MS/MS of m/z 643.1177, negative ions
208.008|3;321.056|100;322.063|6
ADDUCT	[2M-H]-
NEUTRAL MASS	322.0623
FORMULA	C14H14N2O5S
SMILES	O=C(O)C1COCCN1C(=O)Cc1coc(-c2cccs2)n1
INSTRUMENT	Bruker timsTOF Pro 2
COLLISION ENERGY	20 eV
CCS	240.0
